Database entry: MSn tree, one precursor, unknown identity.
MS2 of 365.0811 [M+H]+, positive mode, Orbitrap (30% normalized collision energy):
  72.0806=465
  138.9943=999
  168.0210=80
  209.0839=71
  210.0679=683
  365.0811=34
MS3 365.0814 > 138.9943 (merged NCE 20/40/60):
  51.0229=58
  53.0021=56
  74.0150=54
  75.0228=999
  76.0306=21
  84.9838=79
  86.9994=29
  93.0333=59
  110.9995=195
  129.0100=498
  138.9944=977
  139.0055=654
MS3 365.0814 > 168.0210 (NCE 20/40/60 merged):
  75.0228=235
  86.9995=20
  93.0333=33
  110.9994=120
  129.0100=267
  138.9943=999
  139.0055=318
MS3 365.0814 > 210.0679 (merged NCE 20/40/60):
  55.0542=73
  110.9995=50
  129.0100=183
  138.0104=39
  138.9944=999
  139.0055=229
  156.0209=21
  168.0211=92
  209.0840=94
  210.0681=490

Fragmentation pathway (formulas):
C18H19Cl2N2O2+ -(C11H15ClN2O)-> C7H4ClO+
C18H19Cl2N2O2+ -(C10H12ClNO)-> C8H7ClNO+
C18H19Cl2N2O2+ -(C7H6ClNO)-> C11H13ClNO+
Elemental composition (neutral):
C18H18Cl2N2O2
Which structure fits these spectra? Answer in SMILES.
O=C(NCCCCNC(=O)c1cccc(Cl)c1)c1cccc(Cl)c1
Identified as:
3-chloro-N-[4-[(3-chlorobenzoyl)amino]butyl]benzamide
